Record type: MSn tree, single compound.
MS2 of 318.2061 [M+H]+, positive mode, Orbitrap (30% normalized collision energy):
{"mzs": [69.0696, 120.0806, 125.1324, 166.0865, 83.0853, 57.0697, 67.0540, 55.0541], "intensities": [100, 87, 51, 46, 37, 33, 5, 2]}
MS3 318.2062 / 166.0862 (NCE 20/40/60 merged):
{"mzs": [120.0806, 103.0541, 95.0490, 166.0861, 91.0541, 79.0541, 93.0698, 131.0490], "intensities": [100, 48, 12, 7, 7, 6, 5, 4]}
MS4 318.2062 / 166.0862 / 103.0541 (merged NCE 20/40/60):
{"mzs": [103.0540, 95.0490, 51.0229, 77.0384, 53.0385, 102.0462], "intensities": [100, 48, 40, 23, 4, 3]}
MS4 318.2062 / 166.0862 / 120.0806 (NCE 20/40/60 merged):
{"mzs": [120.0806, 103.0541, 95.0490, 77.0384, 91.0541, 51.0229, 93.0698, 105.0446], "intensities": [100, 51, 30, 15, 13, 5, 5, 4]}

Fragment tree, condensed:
C19H28NO3+, minus C10H16O gives C9H12NO2+, minus CH5NO2 gives C8H7+
C19H28NO3+, minus C10H16O gives C9H12NO2+, minus CH2O2 gives C8H10N+
Which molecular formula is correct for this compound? C19H27NO3
Identify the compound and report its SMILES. CC(C)C1CCC(C(=O)NC(Cc2ccccc2)C(=O)O)CC1
What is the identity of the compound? nateglinide
